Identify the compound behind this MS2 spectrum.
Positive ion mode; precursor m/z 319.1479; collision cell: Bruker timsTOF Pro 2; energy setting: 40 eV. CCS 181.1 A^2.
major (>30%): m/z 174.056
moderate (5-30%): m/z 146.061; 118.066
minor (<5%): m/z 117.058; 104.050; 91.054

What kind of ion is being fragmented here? [M+H]+
Neutral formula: C17H22N2O2S
Substructure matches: amide, lactam, thioether, benzene ring
Annotated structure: CC(C)C1CN(C(=O)c2ccc3c(c2)CCC(=O)N3)CCS1
